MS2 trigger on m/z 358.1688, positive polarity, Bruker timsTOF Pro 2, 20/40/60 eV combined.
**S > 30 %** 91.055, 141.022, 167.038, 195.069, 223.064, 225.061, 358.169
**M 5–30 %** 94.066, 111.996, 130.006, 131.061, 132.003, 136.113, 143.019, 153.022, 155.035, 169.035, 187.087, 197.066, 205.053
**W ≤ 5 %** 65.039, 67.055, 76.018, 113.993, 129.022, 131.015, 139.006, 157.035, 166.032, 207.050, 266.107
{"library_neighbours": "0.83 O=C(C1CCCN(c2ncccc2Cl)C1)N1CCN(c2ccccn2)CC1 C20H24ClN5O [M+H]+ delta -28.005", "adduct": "[M+H]+", "formula": "C20H24ClN3O", "fragments": "223.064 C11H12ClN2O+; 195.069 C10H12ClN2+; 167.038 C8H8ClN2+; 141.022 C6H6ClN2+; 91.055 C7H7+", "smiles": "C(=O)(C1CCCN(c2ncccc2Cl)C1)N(CC)Cc1ccccc1", "name": "N-benzyl-1-(3-chloropyridin-2-yl)-N-ethylpiperidine-3-carboxamide"}
